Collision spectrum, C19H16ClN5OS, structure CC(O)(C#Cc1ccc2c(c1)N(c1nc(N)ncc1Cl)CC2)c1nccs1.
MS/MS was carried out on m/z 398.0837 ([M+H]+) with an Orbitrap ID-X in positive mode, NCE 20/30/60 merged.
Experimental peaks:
86.0058 (53), 128.0165 (40), 251.0646 (31), 252.0723 (13), 263.0938 (31), 271.0748 (35), 277.1097 (13), 313.0858 (79), 380.0737 (100), 398.0843 (23)
